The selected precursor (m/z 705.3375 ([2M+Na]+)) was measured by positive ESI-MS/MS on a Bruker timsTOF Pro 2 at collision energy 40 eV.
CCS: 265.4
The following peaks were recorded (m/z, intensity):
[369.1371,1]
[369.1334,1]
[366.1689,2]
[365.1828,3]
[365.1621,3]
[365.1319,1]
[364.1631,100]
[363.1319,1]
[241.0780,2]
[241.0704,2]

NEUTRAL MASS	341.1739
FORMULA	C19H23N3O3
PRECURSOR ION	C38H46N6NaO6+
FRAGMENTS	364.1631 C19H23N3NaO3+
